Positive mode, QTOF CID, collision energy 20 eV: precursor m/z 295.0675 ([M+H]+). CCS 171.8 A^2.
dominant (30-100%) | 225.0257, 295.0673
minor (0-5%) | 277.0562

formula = C14H15ClN2OS
fragments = 225.0257 C10H10ClN2S+
smiles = Cc1sc(NC(=O)C(C)C)nc1-c1ccc(Cl)cc1
